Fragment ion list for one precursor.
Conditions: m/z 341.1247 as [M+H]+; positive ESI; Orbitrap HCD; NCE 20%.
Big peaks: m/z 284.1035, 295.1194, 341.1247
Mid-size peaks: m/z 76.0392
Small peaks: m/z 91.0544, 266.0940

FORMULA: C17H16N4O4
SMILES: O=C(O)CNC(=O)c1c(=O)cc(CCc2ccccc2)n2[nH]cnc12
NAME: Enarodustat
